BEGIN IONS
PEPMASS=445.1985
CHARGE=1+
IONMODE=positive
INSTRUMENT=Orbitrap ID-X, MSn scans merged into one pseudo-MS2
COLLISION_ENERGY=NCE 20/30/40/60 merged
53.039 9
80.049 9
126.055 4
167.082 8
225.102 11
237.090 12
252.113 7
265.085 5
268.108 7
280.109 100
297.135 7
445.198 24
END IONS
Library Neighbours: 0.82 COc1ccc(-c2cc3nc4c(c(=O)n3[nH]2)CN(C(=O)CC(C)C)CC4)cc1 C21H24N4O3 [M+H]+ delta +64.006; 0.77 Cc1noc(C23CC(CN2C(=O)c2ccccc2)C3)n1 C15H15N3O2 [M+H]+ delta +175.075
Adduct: [M+H]+
Formula: C24H24N6O3
Fragments: 297.135 C16H17N4O2+; 280.109 C16H14N3O2+; 268.108 C15H14N3O2+; 252.113 C15H14N3O+; 53.039 C4H5+
Smiles: COc1ccc(-c2cc3nc4c(c(=O)n3[nH]2)CN(C(=O)c2n[nH]c3c2CCCC3)CC4)cc1
